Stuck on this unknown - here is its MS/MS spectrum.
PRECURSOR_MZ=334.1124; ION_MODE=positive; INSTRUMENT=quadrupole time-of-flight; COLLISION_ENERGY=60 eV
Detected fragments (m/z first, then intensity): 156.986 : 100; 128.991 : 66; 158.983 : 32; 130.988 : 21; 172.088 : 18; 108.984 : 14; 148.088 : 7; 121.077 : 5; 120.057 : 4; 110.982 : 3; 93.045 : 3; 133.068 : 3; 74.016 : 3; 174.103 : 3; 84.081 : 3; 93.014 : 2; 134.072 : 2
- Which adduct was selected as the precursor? [M+H]+
- Mass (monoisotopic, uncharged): 333.1044
- Major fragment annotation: 156.986 C7H3ClFO+, 128.991 C6H3ClF+, 108.984 C6H2Cl+
- What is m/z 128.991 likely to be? C6H3ClF+
- Determine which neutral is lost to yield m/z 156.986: C10H15N3
- Which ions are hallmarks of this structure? 84.081 = tetrahydropyridinium (piperidine type)
- Which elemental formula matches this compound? C17H17ClFN3O
- Identify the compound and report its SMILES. O=C(Nc1cccnc1N1CCCCC1)c1ccc(Cl)cc1F
